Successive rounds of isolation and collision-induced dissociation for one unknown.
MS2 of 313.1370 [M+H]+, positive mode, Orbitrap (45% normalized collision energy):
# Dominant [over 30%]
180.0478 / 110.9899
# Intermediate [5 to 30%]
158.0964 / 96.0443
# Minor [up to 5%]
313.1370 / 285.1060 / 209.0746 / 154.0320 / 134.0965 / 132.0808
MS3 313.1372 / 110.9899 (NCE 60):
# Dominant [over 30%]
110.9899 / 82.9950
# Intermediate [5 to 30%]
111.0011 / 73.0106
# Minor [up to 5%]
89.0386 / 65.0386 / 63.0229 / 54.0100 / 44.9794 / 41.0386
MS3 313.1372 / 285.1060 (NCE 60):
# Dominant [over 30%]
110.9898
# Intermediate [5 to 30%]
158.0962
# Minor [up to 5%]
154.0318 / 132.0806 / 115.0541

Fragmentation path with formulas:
C18H21N2OS+, minus C13H18N2 gives C5H3OS+
C18H21N2OS+, minus C2H4 gives C16H17N2OS+
What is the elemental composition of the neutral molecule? C18H20N2OS. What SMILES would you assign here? O=C(c1ccsc1)N1CCC(N2CCc3ccccc3C2)C1.
